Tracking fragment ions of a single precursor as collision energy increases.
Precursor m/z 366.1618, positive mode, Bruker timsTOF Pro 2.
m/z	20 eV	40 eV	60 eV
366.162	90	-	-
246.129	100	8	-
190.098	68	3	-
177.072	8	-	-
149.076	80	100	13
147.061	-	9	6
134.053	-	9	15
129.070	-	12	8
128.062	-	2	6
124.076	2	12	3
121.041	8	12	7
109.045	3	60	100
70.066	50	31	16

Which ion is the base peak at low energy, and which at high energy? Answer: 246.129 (C15H17FNO+) and 109.045 (C7H6F+), respectively.
Selected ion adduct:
[M+H]+
Annotated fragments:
246.129 C15H17FNO+, 190.098 C10H12N3O+, 149.076 C10H10F+, 134.053 C9H7F+, 129.070 C10H9+, 124.076 C7H10NO+, 109.045 C7H6F+, 70.066 C4H8N+
Chemical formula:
C21H20FN3O2
Output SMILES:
N#Cc1ccc(OC2CCN(C(=O)C3CC(c4ccc(F)cc4)C3)C2)nc1
Assigned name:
6-({1-[3-(4-fluorophenyl)cyclobutanecarbonyl]pyrrolidin-3-yl}oxy)pyridine-3-carbonitrile
